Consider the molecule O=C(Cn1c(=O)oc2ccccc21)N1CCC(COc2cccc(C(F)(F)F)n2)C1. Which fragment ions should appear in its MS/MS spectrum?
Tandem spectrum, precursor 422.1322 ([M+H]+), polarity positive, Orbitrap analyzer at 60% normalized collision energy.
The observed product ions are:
148.0397  1.00 C8H6NO2+ / 84.0808  0.28 C5H10N+ / 95.0492  0.21 C6H7O+ / 105.0449  0.08 / 67.0542  0.07 C5H7+ / 104.0496  0.06 C7H6N+ / 77.0387  0.04 C6H5+ / 96.0808  0.03 C6H10N+ /
164.0322  0.03 C6H5F3NO+ / 56.0495  0.02 C3H6N+
